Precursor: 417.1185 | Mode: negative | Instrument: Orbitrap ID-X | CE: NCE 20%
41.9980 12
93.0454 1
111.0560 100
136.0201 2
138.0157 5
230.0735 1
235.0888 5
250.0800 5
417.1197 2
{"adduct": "[M-H]-", "neutral_mass": "418.1253", "formula": "C20H17F3N4O3", "precursor_ion": "C20H16F3N4O3-", "fragments": "250.0800 C12H10F2N3O-; 111.0560 C5H7N2O-; 41.9980 CNO-", "diagnostic_ions": "41.9980 = cyanate", "smiles": "COc1ccc(NC(=O)N2CCCC2c2nc(-c3ccc(F)cc3F)no2)cc1F", "name": "2-[3-(2,4-difluorophenyl)-1,2,4-oxadiazol-5-yl]-N-(3-fluoro-4-methoxyphenyl)pyrrolidine-1-carboxamide"}
